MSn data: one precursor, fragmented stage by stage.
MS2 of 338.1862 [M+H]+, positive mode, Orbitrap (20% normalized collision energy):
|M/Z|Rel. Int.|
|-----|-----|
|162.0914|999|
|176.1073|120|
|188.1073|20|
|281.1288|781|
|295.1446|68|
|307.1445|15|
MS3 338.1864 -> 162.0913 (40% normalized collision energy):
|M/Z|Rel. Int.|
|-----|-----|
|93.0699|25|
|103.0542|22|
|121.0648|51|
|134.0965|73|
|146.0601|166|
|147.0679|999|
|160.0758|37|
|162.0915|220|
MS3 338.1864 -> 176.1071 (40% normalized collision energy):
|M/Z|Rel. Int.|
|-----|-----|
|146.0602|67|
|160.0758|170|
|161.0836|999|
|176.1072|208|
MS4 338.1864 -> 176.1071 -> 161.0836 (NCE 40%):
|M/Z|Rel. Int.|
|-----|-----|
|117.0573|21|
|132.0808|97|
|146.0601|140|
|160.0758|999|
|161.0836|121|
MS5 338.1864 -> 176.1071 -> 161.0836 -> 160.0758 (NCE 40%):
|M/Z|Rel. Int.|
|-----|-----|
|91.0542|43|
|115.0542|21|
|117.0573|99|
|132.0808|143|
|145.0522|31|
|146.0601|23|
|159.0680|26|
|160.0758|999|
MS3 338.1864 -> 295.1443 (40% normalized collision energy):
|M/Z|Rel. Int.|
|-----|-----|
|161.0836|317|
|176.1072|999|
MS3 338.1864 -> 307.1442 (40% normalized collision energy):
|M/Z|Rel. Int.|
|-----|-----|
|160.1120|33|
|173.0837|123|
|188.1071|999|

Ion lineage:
C20H24N3O2+ -(C10H12N2O)-> C10H12NO+
C20H24N3O2+ -(C9H10N2O)-> C11H14NO+ -(CH3)-> C10H11NO+ -(H)-> C10H10NO+
C20H24N3O2+ -(C2H5N)-> C18H19N2O2+
C20H24N3O2+ -(CH5N)-> C19H19N2O2+
Formula	C20H23N3O2
Smiles	CN1CCC2(C)c3cc(OC(=O)Nc4ccccc4)ccc3N(C)C12
Name	Phenserine
